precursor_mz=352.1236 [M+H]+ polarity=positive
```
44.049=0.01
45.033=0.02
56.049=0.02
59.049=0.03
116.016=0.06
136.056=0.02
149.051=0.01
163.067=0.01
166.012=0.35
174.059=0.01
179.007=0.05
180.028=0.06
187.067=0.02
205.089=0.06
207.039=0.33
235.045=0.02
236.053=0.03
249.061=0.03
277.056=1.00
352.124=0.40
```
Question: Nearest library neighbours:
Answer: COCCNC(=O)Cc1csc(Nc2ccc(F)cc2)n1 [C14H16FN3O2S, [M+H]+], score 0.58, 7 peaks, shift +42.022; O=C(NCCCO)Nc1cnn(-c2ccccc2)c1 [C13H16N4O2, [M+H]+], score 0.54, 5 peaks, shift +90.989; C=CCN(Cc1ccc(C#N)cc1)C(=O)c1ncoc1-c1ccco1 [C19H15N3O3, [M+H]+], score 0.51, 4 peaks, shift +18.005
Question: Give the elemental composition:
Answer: C15H18FN5O2S
Question: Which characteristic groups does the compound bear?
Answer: amide, methoxy, aniline nitrogen, thioether, benzene ring, aryl fluoride
Question: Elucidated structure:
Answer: COCCNC(=O)CSc1nnc2n1CCN2c1ccc(F)cc1
Question: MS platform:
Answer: Orbitrap ID-X
Question: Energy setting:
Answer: stepped or merged NCE 20/30/60
